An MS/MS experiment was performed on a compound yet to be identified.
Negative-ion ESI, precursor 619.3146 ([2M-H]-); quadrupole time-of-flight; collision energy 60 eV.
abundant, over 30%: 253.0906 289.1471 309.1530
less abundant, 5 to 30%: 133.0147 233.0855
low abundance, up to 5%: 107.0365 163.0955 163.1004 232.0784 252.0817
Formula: C15H20F2N4O
Smiles: CC(C)(C)n1cc(C#N)c(NC(=O)C2CCC(F)(F)CC2)n1
